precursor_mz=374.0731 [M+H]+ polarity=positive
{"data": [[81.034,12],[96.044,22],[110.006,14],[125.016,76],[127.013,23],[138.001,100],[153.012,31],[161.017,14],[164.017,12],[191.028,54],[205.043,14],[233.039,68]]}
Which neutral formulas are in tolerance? C18H16ClN3O2S (+1.7 ppm), C16H12F5N3S (-3.7 ppm), C11H18F2N3O5PS (-3.9 ppm); 146 CHNOPSFCl formulas within 10 ppm. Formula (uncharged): C18H16ClN3O2S. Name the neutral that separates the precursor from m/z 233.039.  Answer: C7H8ClN. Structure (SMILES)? Cc1cc(CSc2ncccc2C(=O)NCc2cccc(Cl)c2)no1. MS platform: Bruker timsTOF Pro 2. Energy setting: 40 eV. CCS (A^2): 189.7.
